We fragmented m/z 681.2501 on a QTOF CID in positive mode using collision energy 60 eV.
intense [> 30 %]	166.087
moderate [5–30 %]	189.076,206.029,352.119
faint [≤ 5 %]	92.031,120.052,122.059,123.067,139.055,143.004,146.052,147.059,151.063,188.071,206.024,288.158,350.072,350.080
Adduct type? [2M+Na]+
Empirical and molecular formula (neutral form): C15H23NO5S
Q: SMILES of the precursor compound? COc1cc(C)c(NS(=O)(=O)CC(OC)C2CC2)cc1OC
